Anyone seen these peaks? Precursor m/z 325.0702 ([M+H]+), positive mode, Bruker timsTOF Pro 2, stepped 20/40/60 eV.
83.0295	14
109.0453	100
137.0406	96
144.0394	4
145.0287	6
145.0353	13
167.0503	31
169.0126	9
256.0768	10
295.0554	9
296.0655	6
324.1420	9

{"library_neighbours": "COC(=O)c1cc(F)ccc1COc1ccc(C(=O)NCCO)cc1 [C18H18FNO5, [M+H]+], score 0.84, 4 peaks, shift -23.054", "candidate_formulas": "C16H14F2O3S (-0.8 ppm), C9H14FN4O6P (-1.8 ppm), C10H17Cl2F3N2O2 (+3.1 ppm), C8H19ClFN2O6P (-7.4 ppm), C10H16F4O5S (-7.8 ppm); 93 CHNOPSFCl formulas within 10 ppm", "formula": "C16H14F2O3S", "diagnostic_ions": "109.0453 = fluorobenzyl", "smiles": "O=S(Cc1ccccc1F)Cc1cc(F)cc2c1OCOC2"}
